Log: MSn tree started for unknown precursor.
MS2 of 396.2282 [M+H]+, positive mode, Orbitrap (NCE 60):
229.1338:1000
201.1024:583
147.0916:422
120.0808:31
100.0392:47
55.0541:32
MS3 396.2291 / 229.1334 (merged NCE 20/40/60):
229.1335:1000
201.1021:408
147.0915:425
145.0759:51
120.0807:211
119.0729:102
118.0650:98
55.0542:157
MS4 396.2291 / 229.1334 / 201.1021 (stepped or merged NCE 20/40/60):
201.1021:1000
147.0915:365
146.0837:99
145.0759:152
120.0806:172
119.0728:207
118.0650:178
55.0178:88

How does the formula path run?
C23H30N3O3+, minus C9H13NO2 gives C14H17N2O+, minus C2H4 gives C12H13N2O+
Write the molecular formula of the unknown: C23H29N3O3. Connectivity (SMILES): C1Cc2cc(N3CC(C(=O)NC4CCCC4)CC3=O)ccc2N1C(=O)C1CCC1.
